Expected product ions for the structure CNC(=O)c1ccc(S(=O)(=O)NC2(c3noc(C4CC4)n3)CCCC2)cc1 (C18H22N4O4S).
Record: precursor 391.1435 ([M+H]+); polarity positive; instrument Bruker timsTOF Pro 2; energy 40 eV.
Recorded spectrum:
major [above 30% of base peak]: [109.076, 134.061, 177.103, 215.050]
moderate [5-30%]: [103.018, 106.066, 184.007, 198.023, 281.097]
minor [below 5%]: [69.034, 82.066, 92.050, 141.001]
Ion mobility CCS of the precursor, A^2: 195.4
